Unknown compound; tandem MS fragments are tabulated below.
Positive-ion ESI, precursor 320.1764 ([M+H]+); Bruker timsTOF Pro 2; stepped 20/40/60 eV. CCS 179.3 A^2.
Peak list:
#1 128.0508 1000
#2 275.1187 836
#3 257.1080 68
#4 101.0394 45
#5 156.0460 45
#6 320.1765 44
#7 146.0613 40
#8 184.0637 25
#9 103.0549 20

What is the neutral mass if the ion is [M+H]+? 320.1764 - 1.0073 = 319.1691 Da.
23 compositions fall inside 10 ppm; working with C20H21N3O (+2.1 ppm; RDBE 12).
Taking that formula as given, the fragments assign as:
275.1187 C18H15N2O+, loss of dimethylamine or ethylamine (C2H7N)
257.1080 C18H13N2+, loss of C2H9NO
156.0460 C10H6NO+, loss of C10H16N2
146.0613 C9H8NO+, loss of C11H14N2
128.0508 C9H6N+, loss of C11H16N2O
101.0394 C8H5+, loss of C12H17N3O
Possible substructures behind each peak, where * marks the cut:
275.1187 *C(CNC(=O)c1nccc2ccccc12)c1ccccc1
156.0460 *C(=O)c1nccc2ccccc12
146.0613 *C(=O)NCC(*)c1ccccc1
128.0508 *c1nccc2ccccc12
Final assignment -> N-[2-(dimethylamino)-2-phenylethyl]isoquinoline-1-carboxamide, C20H21N3O, CN(C)C(CNC(=O)c1nccc2ccccc12)c1ccccc1
